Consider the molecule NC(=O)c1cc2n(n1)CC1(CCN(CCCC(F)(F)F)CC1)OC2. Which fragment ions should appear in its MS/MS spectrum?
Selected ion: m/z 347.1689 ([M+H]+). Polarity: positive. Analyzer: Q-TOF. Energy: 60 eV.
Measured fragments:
140.069 1000 C5H9F3N+
210.111 301 C9H15F3NO+
147.093 209
91.036 184 C4H5F2+
96.081 133 C6H10N+
100.057 117 C5H7FN+
163.051 106 C8H7N2O2+
120.063 95 C5H8F2N+
